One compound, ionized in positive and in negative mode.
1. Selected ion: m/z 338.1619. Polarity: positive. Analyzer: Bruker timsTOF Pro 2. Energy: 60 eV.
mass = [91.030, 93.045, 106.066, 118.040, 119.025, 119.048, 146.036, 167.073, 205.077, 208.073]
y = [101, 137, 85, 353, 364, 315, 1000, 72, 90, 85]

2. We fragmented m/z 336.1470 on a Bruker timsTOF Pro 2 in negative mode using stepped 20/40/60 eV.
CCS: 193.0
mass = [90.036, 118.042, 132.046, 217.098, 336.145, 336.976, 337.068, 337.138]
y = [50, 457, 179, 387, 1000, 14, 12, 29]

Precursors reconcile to 337.1546 from 338.1619 as [M+H]+; 337.1543 from 336.1470 as [M-H]-.
1. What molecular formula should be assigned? C18H19N5O2
2. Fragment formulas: from the [M+H]+ precursor, 146.036 C7H4N3O+; 119.048 C8H7O+; 118.040 C6H4N3+; 106.066 C7H8N+
3. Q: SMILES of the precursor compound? Cc1ccc(NC(=O)c2ccc3nncn3c2)cc1C(=O)NC(C)C
